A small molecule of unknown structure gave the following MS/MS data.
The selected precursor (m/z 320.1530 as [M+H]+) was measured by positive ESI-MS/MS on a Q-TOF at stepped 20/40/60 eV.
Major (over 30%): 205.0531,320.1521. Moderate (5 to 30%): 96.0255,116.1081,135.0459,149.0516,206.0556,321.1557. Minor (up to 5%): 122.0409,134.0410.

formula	C15H18FN5O2
smiles	CCC1COCCN1C(=O)Nc1ccn(-c2ncccc2F)n1
